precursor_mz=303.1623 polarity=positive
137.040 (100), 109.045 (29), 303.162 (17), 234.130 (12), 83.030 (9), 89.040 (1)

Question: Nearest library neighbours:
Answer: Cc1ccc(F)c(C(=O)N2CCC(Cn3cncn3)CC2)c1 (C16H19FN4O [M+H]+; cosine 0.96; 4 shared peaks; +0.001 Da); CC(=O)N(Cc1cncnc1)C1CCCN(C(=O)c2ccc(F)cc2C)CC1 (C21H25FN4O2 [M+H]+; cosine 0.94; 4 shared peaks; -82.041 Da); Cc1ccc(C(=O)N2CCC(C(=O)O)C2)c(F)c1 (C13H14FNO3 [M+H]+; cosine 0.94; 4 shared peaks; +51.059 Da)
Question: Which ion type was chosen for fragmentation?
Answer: [M+H]+
Question: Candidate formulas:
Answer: C16H19FN4O (+2.4 ppm), C17H28Cl2 (-5.9 ppm), C12H25ClF2N2O2 (-7.4 ppm); 23 CHNOPSFCl formulas within 10 ppm
Question: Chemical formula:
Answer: C16H19FN4O
Question: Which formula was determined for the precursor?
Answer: C16H20FN4O+
Question: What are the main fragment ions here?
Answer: 234.130 C14H17FNO+; 137.040 C8H6FO+; 109.045 C7H6F+
Question: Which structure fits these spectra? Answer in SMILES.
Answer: Cc1cccc(C(=O)N2CCC(Cn3cncn3)CC2)c1F
Question: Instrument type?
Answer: Bruker timsTOF Pro 2
Question: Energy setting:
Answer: stepped 20/40/60 eV
Question: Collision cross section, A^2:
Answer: 170.7
